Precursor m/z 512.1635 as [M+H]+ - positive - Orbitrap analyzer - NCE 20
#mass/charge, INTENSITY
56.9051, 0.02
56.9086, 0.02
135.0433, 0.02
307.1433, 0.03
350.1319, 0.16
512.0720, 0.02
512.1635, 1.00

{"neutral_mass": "511.1566", "candidate_formulas": "C29H25N3O4S (-0.7 ppm), C17H30Cl2F3N5O5 (-2.7 ppm), C18H35Cl2NO11 (-4.9 ppm); 206 CHNOPSFCl formulas within 5 ppm", "formula": "C29H25N3O4S", "precursor_ion": "C29H26N3O4S+", "groups": "amide, benzene ring, thiazole", "smiles": "Cc1ccccc1C(=O)N1CCc2cc(-c3nc(NC(=O)Cc4ccc5c(c4)OCO5)sc3C)ccc21"}
